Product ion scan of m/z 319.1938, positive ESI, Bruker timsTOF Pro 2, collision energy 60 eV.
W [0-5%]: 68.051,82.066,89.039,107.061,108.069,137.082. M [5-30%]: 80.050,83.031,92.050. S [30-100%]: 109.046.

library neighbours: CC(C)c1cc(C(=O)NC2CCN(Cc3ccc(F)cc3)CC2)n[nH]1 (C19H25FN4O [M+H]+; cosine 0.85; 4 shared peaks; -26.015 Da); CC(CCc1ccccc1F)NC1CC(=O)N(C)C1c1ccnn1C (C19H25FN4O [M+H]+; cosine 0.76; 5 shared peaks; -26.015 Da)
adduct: [M+H]+
formula: C17H23FN4O
precursor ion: C17H24FN4O+
fragments: 137.082 C6H9N4+, 109.046 C7H6F+
diagnostic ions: 109.046 = fluorobenzyl
smiles: COC1CN(C(C)CCc2cccc(F)c2)CC1c1c[nH]nn1
